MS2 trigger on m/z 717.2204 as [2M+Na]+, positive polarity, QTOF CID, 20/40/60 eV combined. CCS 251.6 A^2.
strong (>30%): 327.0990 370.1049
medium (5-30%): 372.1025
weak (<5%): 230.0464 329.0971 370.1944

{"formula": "C16H18ClN5O2", "smiles": "Cc1cc(NC(=O)C2CCCN2C(N)=O)nn1-c1ccccc1Cl"}
